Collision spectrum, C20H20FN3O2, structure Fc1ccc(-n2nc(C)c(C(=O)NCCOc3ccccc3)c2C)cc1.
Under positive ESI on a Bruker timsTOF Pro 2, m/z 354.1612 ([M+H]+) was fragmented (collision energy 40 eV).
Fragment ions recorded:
strong (>30%): 191.0984 [C11H12FN2+] 217.0778 [C12H10FN2O+]
medium (5-30%): 190.0906 [C11H11FN2+] 203.0983 204.1058 232.0884 [C12H11FN3O+] 246.1038 [C13H13FN3O+] 260.1198 [C14H15FN3O+]
CCS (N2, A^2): 190.6
